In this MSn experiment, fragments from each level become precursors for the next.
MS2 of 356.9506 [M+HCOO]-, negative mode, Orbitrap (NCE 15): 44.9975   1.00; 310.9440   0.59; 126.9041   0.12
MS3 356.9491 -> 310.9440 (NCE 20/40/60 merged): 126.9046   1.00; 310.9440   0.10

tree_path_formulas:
C9H11ClIN2O3- -(CH2O2)-> C8H9ClIN2O-
Proposed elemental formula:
C8H10ClIN2O
Which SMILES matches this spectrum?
CC(CO)Nc1cc(I)c(Cl)cn1
